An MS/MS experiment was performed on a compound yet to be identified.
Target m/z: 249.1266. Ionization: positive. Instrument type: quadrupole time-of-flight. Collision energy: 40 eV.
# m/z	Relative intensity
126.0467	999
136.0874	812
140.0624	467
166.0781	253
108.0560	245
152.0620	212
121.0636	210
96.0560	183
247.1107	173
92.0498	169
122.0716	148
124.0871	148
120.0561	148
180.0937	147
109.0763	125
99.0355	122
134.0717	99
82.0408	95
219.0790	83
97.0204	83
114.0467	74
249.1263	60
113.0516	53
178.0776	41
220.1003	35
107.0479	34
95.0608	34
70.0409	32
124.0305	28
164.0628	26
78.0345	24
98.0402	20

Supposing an [M+H]+ ion, M works out to 249.1266 - 1.0073 = 248.1193 Da.
Even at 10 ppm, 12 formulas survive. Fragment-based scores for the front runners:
C10H20N2O3S -0.6 ppm, 50%
C8H14F2N6O -1.6 ppm, 86%
C11H13FN6 +3.0 ppm, 100%
C18H16O -3.2 ppm, 67%
C15H17FO2 -7.8 ppm, 48%
The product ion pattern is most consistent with C11H13FN6 (mass error +3.0 ppm, RDBE 8).
Peak-by-peak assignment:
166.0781 C8H9FN3+, loss of C3H5N3
152.0620 C7H7FN3+, loss of C4H7N3
140.0624 C6H7FN3+, loss of C5H7N3
136.0874 C7H10N3+, loss of C4H4FN3
126.0467 C5H5FN3+, loss of C6H9N3
124.0871 C6H10N3+, loss of C5H4FN3
122.0716 C6H8N3+, loss of C5H6FN3
108.0560 C5H6N3+, loss of C6H8FN3
96.0560 C4H6N3+, loss of C7H8FN3
Correct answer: Fc1cnc(N2CCCC(c3nnc[nH]3)C2)nc1 with formula C11H13FN6
